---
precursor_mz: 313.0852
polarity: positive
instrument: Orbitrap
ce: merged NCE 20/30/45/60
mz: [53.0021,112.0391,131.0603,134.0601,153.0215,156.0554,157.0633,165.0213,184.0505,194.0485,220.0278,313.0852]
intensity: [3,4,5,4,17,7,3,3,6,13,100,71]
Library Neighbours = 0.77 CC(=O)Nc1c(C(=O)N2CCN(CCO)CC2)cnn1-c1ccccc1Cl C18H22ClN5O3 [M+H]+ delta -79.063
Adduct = [M+H]+
Formula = C16H13ClN4O
Groups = amide, benzene ring, pyridine, pyrazole, aryl chloride
Smiles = Cc1c(C(=O)Nc2ccccc2)cnn1-c1cccnc1Cl
